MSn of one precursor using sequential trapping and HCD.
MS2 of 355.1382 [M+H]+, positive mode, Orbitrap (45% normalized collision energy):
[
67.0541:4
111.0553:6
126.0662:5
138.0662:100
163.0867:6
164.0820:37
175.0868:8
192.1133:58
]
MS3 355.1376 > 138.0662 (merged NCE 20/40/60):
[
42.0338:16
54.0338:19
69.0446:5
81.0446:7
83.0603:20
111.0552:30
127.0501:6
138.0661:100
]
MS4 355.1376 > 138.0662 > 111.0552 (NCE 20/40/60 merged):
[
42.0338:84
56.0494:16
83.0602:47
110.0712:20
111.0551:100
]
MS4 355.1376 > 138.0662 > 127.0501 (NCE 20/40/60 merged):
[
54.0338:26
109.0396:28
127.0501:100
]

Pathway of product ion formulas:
C16H18F3N4O2+ -(C10H10F3NO)-> C6H8N3O+ -(CHN)-> C5H7N2O+
{"formula": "C16H17F3N4O2", "smiles": "C(Oc1cccc(C(F)(F)F)n1)C1CCN(c2nccn(C)c2=O)C1"}
